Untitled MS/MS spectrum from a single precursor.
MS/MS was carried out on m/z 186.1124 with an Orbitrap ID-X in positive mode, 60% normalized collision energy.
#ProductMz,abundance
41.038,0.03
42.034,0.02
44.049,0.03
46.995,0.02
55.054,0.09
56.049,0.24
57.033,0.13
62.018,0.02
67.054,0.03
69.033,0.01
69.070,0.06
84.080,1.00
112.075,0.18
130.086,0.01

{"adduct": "[M+H]+", "neutral_mass": "185.1052", "precursor_ion": "C9H16NO3+", "fragments": "112.075 C6H10NO+; 84.080 C5H10N+; 56.049 C3H6N+", "neutral_losses": "C3H6O2 (C3H6O2 (methyl acetate or propionic acid)) to 112.075", "diagnostic_ions": "84.080 = tetrahydropyridinium (piperidine type)", "formula": "C9H15NO3", "rdbe": "3", "groups": "carboxylic acid, amide, piperidine", "smiles": "CCC(=O)N1CCCC(C(=O)O)C1"}
